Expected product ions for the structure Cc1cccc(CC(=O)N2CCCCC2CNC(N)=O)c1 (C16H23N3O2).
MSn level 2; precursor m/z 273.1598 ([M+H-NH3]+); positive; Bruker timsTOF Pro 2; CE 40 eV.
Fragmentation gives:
HIGH [> 30 %]: m/z 105.070 141.103
MID [5–30 %]: m/z 77.038 79.054 96.081 98.097 103.055
LOW [≤ 5 %]: m/z 81.070 113.108 230.155
Collision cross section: 161.5
